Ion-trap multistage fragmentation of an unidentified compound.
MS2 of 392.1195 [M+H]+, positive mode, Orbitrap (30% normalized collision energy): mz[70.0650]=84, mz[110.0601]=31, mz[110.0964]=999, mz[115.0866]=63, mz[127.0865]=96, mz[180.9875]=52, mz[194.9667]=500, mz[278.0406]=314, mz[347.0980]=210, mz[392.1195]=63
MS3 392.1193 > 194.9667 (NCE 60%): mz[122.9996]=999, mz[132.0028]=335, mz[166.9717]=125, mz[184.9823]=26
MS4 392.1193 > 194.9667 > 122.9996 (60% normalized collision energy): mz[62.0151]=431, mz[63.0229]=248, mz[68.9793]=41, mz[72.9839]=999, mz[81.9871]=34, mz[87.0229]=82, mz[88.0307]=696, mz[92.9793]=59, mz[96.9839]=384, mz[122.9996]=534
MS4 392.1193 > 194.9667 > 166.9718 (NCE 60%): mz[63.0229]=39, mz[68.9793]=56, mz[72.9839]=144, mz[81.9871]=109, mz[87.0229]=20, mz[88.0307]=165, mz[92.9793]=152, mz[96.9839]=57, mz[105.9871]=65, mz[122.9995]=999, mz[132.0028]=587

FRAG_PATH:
C19H23ClN3O2S+ -(C10H19N3O)-> C9H4ClOS+ -(CO)-> C8H4ClS+
Q: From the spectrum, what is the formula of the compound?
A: C19H22ClN3O2S
Q: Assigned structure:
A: NC(=O)C1CCCN1C1CCN(C(=O)c2cc3c(Cl)cccc3s2)CC1
Q: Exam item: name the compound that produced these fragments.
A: 1-[1-(4-chloro-1-benzothiophene-2-carbonyl)piperidin-4-yl]pyrrolidine-2-carboxamide
